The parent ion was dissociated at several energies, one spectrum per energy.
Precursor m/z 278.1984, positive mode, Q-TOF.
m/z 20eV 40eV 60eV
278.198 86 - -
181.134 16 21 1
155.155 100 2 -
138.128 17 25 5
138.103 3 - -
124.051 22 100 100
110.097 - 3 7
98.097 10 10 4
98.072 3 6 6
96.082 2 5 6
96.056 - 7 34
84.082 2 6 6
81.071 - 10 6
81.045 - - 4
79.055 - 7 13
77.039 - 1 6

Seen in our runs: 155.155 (C9H19N2+) tops the low-energy scan, 124.051 (C5H6N3O+) tops the high-energy scan.
{"adduct": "[M+H]+", "fragments": "181.134 C10H17N2O+, 155.155 C9H19N2+, 138.128 C9H16N+, 124.051 C5H6N3O+, 98.097 C6H12N+, 96.056 C4H6N3+, 81.071 C6H9+, 79.055 C6H7+", "formula": "C14H23N5O", "smiles": "Cn1ccc(NC(=O)NCC2CCCCN2C2CC2)n1", "name": "1-[(1-cyclopropylpiperidin-2-yl)methyl]-3-(1-methyl-1H-pyrazol-3-yl)urea"}
